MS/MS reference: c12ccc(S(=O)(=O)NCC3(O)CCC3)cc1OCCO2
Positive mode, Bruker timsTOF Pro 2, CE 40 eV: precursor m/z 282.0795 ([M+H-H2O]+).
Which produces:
tall | 107.0137 135.0448
medium | 151.0402
short | 77.0393 79.0190
